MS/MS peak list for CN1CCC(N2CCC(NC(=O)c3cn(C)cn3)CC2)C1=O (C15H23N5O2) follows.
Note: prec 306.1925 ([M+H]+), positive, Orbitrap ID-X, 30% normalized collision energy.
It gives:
(181.1335 100) <C10H17N2O+>;(127.0864 99) <C6H11N2O+>;(110.0964 31) <C7H12N+>;(306.1924 26) <C15H24N5O2+>;(235.1554 11) <C12H19N4O+>;(192.1131 9) <C10H14N3O+>;(99.0916 8) <C5H11N2+>;(179.1179 5) <C10H15N2O+>;(178.0975 4) <C9H12N3O+>;(127.0502 3);(108.0556 2) <C5H6N3+>
